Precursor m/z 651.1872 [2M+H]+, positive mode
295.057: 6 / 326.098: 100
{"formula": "C14H16FN3O3S", "smiles": "Fc1ccc(C(=O)N2CCCC(S(=O)(=O)NC)C2)cc1C#N", "instrument": "Bruker timsTOF Pro 2", "collision_energy": "20 eV", "ccs": "229.3"}
